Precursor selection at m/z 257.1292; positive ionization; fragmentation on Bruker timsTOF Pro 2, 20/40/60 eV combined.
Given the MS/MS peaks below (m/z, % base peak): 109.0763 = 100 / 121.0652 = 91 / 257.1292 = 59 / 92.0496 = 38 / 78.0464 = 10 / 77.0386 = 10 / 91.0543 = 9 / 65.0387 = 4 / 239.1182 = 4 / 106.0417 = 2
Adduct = [M+H]+
Formula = C15H16N2O2
Smiles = COc1ccc(CC(=O)Nc2cc(C)ccn2)cc1
Name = 2-(4-methoxyphenyl)-N-(4-methylpyridin-2-yl)acetamide
